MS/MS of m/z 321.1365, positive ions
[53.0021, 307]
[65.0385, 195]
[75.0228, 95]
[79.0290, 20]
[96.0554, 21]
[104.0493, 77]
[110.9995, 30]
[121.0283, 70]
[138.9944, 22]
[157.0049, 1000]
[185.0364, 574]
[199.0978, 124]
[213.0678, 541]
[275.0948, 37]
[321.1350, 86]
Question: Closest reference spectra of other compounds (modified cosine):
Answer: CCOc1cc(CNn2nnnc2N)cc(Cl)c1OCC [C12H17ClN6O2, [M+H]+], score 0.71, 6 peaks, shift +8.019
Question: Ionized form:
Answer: [M+H]+
Question: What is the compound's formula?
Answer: C17H21ClN2O2
Question: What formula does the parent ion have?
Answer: C17H22ClN2O2+
Question: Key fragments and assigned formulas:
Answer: 213.0678 C11H14ClO2+, 185.0364 C9H10ClO2+, 75.0228 C6H3+
Question: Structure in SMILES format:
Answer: CCOc1cc(CNCc2ccccn2)cc(Cl)c1OCC
Question: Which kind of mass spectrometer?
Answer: Orbitrap ID-X, MSn scans merged into one pseudo-MS2
Question: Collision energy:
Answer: merged NCE 15/20/30/40/45/60
